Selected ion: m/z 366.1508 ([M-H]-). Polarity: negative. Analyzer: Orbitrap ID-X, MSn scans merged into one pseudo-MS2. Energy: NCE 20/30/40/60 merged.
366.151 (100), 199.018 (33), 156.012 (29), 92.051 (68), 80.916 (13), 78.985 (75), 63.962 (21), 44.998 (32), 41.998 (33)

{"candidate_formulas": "C10H25N9O2S2 (+2.2 ppm), C15H28ClFN3O2P (-3.0 ppm), C17H25N3O4S (+4.1 ppm); 34 CHNOPSFCl formulas within 5 ppm", "formula": "C17H25N3O4S", "smiles": "CC(C)CNC(=O)C1CCN(C(=O)c2ccc(S(C)(=O)=O)nc2)CC1"}
